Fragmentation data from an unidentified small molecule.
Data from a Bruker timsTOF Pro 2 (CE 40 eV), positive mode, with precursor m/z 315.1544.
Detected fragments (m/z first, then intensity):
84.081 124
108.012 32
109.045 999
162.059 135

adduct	[M+H]+
formula	C15H23FN2O2S
smiles	CCC(NCC1CCCN1S(C)(=O)=O)c1ccccc1F
